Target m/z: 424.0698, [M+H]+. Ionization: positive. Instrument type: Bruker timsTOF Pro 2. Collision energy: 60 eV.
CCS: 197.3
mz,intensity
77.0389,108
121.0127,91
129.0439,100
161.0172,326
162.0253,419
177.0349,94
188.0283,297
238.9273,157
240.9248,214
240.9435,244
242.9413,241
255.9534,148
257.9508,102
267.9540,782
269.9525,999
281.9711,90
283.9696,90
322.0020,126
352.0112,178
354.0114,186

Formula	C18H22BrN3O2S
Smiles	CCOC1CC(O)C12CCN(c1ccc(-c3ccc(Br)s3)nn1)CC2
